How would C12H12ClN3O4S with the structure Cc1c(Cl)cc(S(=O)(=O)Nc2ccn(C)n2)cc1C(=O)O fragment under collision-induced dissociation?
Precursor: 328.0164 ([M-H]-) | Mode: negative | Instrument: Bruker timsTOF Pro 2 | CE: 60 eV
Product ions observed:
{81.033, 1.00}, {96.057, 0.46} C4H6N3-, {102.036, 0.06}, {156.070, 0.05}, {168.057, 0.05}, {228.019, 0.02}
Collision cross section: 164.1
